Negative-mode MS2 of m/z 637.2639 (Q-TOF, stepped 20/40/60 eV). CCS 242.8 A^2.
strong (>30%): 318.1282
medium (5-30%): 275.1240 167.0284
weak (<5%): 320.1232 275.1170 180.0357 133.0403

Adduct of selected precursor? [2M-H]-
State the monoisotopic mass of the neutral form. 319.1354
Molecular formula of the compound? C16H21N3O2S
Q: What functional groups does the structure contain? lactam, thioether, pyrimidine
Propose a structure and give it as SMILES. O=C1NC2CCCCC2CC1Sc1nc(O)cc(C2CC2)n1
